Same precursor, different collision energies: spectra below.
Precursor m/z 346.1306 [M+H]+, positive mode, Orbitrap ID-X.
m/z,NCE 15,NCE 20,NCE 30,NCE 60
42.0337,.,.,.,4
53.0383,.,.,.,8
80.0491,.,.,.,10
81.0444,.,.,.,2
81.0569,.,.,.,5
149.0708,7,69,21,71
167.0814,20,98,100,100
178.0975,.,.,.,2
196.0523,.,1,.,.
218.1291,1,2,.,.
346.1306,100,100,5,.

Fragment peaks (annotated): 149.0708 C8H9N2O+. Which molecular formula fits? C18H20ClN3O2. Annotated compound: 3-[3-(2-chlorophenoxy)pyrrolidine-1-carbonyl]-5-cyclopropyl-1-methyl-1H-pyrazole. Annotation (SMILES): Cn1nc(C(=O)N2CCC(Oc3ccccc3Cl)C2)cc1C1CC1.
